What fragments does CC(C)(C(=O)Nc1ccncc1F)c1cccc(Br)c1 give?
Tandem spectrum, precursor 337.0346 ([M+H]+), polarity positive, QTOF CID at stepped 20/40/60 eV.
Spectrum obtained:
Ion m/z | relative abundance | Annotation
----- | ----- | -----
90.047 | 3 | 
96.025 | 2 | C5H3FN+
113.052 | 62 | C5H6FN2+
117.071 | 15 | 
118.078 | 17 | C9H10+
168.966 | 48 | 
196.997 | 57 | 
337.035 | 100 | C15H15BrFN2O+
CCS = 172.2
